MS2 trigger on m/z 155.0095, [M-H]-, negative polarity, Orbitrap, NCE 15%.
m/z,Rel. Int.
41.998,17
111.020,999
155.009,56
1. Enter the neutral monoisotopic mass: 156.0171
2. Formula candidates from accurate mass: C3H6F2N2OS (-0.7 ppm), C5H4N2O4 (-2.1 ppm)
3. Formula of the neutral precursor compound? C5H4N2O4
4. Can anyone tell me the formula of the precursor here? C5H3N2O4-
5. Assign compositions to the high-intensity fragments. 111.020 C4H3N2O2-
6. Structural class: Diazines / Pyrimidines and pyrimidine derivatives
7. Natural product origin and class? Alkaloids / Pseudoalkaloids
8. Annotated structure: O=C(O)c1cc(=O)[nH]c(=O)[nH]1
9. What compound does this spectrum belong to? Orotate
10. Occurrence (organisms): Homo sapiens
